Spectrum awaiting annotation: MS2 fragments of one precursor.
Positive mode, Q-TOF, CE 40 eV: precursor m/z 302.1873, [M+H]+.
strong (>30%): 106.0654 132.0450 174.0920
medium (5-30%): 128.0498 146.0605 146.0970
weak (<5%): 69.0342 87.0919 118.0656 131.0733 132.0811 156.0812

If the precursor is [M+H]+, then M = 302.1873 - 1.0073 = 301.1800 Da.
How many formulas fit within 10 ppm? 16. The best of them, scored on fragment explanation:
C17H23N3O2 +3.3 ppm, 99%
C12H24ClN7 +6.1 ppm, 82%
C10H20FN9O +8.4 ppm, 76%
Chosen: C17H23N3O2. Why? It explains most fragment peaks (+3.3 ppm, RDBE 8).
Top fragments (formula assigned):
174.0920 C11H12NO+, loss of C6H12N2O
146.0970 C10H12N+, loss of C7H12N2O2
146.0605 C9H8NO+, loss of C8H16N2O
132.0450 C8H6NO+, loss of C9H18N2O
106.0654 C7H8N+, loss of C10H16N2O2
Fragment-to-structure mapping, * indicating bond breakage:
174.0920 *Cc1ccccc1NC(=O)C1CC1
132.0450 *Cc1ccccc1NC(*)=O
106.0654 *Cc1ccccc1N*
All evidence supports C17H23N3O2 with the connectivity CC(=O)N1CCN(Cc2ccccc2NC(=O)C2CC2)CC1.
